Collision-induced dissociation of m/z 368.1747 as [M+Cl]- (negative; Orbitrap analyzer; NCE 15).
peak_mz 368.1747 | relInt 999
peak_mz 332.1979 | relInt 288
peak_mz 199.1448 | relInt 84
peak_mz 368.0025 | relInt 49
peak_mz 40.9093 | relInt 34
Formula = C18H27N3O3
Fragments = 332.1979 C18H26N3O3-, 199.1448 C10H19N2O2-
Neutral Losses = ClH (hydrogen chloride) to 332.1979
Smiles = COCC(C)NC(=O)C1CCCN(C(=O)Nc2cccc(C)c2)C1
